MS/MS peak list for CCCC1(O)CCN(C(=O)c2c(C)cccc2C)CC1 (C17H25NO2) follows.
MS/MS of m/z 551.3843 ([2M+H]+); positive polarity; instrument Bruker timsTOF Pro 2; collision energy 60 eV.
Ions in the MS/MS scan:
       m/z         RA Annotation
--------------------------------
  133.0649        100     C9H9O+
  258.1847          9  C17H24NO+
  105.0708          6      C8H9+
  276.1957          3 C17H26NO2+
